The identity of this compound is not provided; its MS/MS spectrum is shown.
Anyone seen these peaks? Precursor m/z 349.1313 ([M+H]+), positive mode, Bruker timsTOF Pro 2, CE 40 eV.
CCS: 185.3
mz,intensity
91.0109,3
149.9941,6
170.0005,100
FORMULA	C14H19F3N4OS
SMILES	O=C(Nc1nnc(C(F)(F)F)s1)NC1CCC2CCCCC2C1
